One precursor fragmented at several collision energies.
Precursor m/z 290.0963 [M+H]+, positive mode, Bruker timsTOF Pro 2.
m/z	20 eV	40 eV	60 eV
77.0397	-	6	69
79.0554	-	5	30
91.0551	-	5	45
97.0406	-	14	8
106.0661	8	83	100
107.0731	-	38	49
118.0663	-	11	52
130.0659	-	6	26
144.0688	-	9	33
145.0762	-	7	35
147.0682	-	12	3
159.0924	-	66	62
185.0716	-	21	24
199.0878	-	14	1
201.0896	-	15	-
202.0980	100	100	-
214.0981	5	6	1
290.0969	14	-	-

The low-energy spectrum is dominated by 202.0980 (C11H12N3O+), the high-energy spectrum by 106.0661 (C7H8N+).
1. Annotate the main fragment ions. 202.0980 C11H12N3O+, 185.0716 C11H9N2O+, 159.0924 C10H11N2+, 147.0682 C9H9NO+, 145.0762 C9H9N2+, 144.0688 C9H8N2+, 130.0659 C9H8N+, 118.0663 C8H8N+
2. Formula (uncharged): C14H15N3O2S
3. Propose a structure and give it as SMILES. CSCC(=O)Nc1ccc(Oc2ncccn2)cc1C
